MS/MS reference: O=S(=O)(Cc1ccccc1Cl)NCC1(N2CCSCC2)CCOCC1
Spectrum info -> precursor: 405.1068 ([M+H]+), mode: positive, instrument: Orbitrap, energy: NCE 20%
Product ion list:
97.0645, 12 <C6H9O+>
104.0526, 100 <C4H10NS+>
113.0832, 3 <C6H11NO+>
125.0153, 12 <C7H6Cl+>
208.0887, 28
220.0890, 2
238.0992, 41
272.0506, 43 <C12H15ClNO2S+>
302.0612, 11 <C13H17ClNO3S+>
405.1064, 93 <C17H26ClN2O3S2+>
